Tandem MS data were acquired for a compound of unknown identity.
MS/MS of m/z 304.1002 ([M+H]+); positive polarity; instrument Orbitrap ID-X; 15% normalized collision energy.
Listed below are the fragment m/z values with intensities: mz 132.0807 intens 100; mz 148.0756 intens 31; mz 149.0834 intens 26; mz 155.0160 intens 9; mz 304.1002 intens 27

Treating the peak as [M+H]+ leaves a neutral of 304.1002 - 1.0073 = 303.0929 Da.
With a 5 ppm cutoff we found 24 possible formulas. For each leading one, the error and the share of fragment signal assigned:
C16H17NO3S 0.0 ppm, 100%
C14H11F2N5O -0.8 ppm, 100%
C10H18N5O2PS +3.4 ppm, 100%
C13H18FNO4S -3.7 ppm, 100%
C11H12F3N5O2 -4.6 ppm, 100%
No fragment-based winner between C16H17NO3S and C14H11F2N5O; C16H17NO3S is assigned (0.0 ppm, RDBE 9).
Observed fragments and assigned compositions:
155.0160 C7H7O2S+, loss of C9H11NO
149.0834 C9H11NO+, loss of C7H7O2S
148.0756 C9H10NO+, loss of C7H8O2S
132.0807 C9H10N+, loss of C7H8O3S
Matched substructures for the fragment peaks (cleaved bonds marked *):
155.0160 *S(=O)(=O)c1ccc(C)cc1
149.0834 *N(C)CC(=O)c1ccccc1
148.0756 *N(C)CC(=O)c1ccccc1
The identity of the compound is Cc1ccc(S(=O)(=O)N(C)CC(=O)c2ccccc2)cc1, formula C16H17NO3S.
